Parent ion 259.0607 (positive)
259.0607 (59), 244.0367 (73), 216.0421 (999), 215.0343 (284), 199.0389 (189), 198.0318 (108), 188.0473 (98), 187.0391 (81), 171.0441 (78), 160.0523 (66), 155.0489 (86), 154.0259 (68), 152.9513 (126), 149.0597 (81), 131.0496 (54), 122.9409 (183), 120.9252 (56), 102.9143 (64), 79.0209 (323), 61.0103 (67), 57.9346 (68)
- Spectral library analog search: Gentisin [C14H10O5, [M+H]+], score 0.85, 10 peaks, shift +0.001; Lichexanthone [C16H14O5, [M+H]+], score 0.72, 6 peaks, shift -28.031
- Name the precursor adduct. [M+H]+
- So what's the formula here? C14H10O5
- Instrument: Orbitrap ID-X
- Collision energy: 60% (normalized)
